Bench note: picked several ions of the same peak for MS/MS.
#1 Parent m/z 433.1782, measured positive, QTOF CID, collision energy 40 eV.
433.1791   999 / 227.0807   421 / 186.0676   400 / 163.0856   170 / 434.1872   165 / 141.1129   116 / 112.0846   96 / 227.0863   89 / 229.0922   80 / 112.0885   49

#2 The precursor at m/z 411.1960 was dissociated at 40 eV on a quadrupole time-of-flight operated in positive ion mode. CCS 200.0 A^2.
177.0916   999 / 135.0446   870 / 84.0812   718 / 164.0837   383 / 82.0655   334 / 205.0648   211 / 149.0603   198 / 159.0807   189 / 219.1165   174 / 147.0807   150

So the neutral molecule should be 410.1890 from 433.1782 as [M+Na]+, 410.1887 from 411.1960 as [M+H]+.
Formula	C20H30N2O5S
Fragments	from the [M+H]+ precursor, 177.0916 C11H13O2+, 164.0837 C10H12O2+, 135.0446 C8H7O2+, 84.0812 C5H10N+, 82.0655 C5H8N+
Smiles	CCCS(=O)(=O)NC1CCN(C(=O)COc2cccc3c2OC(C)(C)C3)CC1
Name	N-(1-{2-[(2,2-dimethyl-2,3-dihydro-1-benzofuran-7-yl)oxy]acetyl}piperidin-4-yl)propane-1-sulfonamide
